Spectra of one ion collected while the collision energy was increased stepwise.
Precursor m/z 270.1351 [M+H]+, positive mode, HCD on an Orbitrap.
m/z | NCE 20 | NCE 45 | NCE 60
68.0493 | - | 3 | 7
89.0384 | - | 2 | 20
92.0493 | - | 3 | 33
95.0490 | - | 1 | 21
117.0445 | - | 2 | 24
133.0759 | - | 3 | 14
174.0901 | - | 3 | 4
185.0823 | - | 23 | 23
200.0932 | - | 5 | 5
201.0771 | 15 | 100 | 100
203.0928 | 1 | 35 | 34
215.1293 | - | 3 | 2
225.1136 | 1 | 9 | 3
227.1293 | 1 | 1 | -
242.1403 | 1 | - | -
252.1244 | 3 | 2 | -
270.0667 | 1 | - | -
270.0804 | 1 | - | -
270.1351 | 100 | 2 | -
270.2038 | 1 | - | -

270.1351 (C14H16N5O+) dominates at low energy and 201.0771 (C10H9N4O+) at high energy.
fragments: 203.0928 C10H11N4O+; 201.0771 C10H9N4O+; 185.0823 C10H9N4+
formula: C14H15N5O
smiles: Cc1nc(NC(=O)C(C)(C)C#N)nn1-c1ccccc1
